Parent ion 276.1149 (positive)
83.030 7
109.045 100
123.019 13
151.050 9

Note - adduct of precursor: [M+H]+. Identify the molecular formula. C14H14FN3O2. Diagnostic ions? 109.045 = fluorobenzyl. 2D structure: C(=O)(NCc1ccc(F)cc1)c1cnn2c1OCCC2. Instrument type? Bruker timsTOF Pro 2. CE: 40 eV. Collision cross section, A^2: 164.4.
